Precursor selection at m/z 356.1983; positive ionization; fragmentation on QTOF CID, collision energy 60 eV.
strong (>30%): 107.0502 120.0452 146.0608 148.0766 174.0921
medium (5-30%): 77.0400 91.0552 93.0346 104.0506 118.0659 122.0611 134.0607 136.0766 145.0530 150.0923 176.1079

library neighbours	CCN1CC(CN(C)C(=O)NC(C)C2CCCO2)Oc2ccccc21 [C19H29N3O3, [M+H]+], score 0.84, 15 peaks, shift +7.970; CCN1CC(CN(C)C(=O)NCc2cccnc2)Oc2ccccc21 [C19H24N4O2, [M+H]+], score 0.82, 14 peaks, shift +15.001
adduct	[M+H]+
neutral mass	355.1896
formula	C20H25N3O3
groups	phenol, aniline nitrogen, urea, benzene ring
smiles	c1(CNC(=O)N(C)CC2CN(CC)c3ccccc3O2)ccc(O)cc1
